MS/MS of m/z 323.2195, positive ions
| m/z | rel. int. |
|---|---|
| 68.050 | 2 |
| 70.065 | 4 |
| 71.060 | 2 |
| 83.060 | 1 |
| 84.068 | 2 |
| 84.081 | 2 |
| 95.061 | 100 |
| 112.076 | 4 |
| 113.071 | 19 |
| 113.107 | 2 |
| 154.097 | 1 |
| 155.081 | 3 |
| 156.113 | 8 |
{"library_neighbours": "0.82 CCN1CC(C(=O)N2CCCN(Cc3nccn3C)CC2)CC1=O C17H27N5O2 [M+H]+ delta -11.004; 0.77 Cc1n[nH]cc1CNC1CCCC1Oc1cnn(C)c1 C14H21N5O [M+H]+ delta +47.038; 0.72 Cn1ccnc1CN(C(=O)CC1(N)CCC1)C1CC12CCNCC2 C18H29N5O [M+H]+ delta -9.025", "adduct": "[M+H]+", "candidate_formulas": "C15H26N6O2 (+1.6 ppm), C20H31FS (-2.6 ppm), C14H31ClN4O2 (-4.1 ppm), C20H28F2O (+4.3 ppm), C23H27F (+7.9 ppm); 19 CHNOPSFCl formulas within 10 ppm", "formula": "C15H26N6O2", "rdbe": "6", "smiles": "CC(=O)N1CCN(CCNC(=O)N(C)Cc2cnn(C)c2)CC1", "instrument": "Bruker timsTOF Pro 2", "collision_energy": "60 eV", "ccs": "181.6"}
